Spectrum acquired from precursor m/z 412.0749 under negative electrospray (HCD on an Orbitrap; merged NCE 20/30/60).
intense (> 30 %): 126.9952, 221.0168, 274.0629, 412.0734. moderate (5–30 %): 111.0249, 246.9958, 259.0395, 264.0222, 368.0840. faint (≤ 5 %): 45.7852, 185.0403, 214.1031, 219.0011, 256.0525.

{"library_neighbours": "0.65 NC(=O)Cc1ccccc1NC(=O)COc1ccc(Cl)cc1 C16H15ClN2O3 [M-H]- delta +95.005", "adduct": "[M-H]-", "neutral_mass": "413.0830", "formula": "C22H17ClFNO4", "fragments": "368.0840 C21H16ClFNO2-, 274.0629 C15H13ClNO2-, 256.0525 C15H11ClNO-, 214.1031 C14H13FN-, 126.9952 C6H4ClO-, 111.0249 C6H4FO-", "rdbe": "14", "smiles": "CC(NC(=O)c1cc(Cl)ccc1Oc1ccc(F)cc1)c1ccc(C(=O)O)cc1"}
